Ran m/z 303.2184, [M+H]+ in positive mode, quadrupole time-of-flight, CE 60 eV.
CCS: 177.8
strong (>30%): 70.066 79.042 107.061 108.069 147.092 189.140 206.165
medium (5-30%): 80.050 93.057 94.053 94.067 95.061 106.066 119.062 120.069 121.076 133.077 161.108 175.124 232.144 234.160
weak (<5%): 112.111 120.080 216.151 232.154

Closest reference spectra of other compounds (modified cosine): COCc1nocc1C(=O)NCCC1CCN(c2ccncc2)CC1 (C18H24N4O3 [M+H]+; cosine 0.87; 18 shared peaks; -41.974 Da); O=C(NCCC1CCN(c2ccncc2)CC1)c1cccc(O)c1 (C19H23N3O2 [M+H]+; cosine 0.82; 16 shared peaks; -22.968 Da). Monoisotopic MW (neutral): 302.2107. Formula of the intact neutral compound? C17H26N4O. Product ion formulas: 206.165 C12H20N3+, 107.061 C6H7N2+, 70.066 C4H8N+. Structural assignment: O=C(NCCC1CCN(c2ccncc2)CC1)C1CCCN1. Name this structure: N-{2-[1-(pyridin-4-yl)piperidin-4-yl]ethyl}pyrrolidine-2-carboxamide.
